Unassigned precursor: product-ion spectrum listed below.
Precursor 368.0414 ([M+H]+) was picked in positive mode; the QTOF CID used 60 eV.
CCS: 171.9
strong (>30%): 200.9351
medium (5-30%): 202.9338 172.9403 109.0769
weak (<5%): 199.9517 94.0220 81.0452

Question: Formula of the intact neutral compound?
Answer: C15H15BrFN3O2
Question: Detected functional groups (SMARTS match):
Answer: amide, benzene ring, piperidine, aryl fluoride, aryl bromide
Question: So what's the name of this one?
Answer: 1-{3-[5-(4-bromo-2-fluorophenyl)-1,2,4-oxadiazol-3-yl]piperidin-1-yl}ethan-1-one
Question: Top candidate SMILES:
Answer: CC(=O)N1CCCC(c2noc(-c3ccc(Br)cc3F)n2)C1
